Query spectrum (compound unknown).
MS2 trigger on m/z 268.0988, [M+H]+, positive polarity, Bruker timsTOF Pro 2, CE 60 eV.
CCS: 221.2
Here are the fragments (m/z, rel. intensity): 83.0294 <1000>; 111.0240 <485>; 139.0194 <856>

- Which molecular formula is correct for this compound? C13H14FNO4
- Which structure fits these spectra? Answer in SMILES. COC(=O)CN(C(=O)c1ccc(O)cc1F)C1CC1
